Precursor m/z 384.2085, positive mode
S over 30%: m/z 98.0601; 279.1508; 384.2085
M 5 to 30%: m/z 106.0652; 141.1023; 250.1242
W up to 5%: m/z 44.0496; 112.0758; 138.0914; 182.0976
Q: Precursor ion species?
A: [M+H]+
Q: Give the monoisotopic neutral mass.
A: 383.2009
Q: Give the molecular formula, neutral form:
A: C22H26FN3O2
Q: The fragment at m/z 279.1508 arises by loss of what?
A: C7H7N
Q: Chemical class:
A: Azaspirodecane derivatives
Q: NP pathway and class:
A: Alkaloids > Tryptophan alkaloids
Q: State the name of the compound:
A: Spiramide
Q: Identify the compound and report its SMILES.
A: O=C1NCN(c2ccccc2)C12CCN(CCCOc1ccc(F)cc1)CC2
Q: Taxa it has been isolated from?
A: Spiraea japonica
Q: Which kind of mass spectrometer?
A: Orbitrap ID-X
Q: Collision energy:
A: 20% (normalized)
